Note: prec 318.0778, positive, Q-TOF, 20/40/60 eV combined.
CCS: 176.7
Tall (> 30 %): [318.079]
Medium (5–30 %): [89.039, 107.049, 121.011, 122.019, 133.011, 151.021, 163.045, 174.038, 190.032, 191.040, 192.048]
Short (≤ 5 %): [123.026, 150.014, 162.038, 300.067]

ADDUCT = [M+H]+
FORMULA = C14H14F3NO2S
SMILES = Cc1nc(-c2ccc(OCC(O)CC(F)(F)F)cc2)cs1
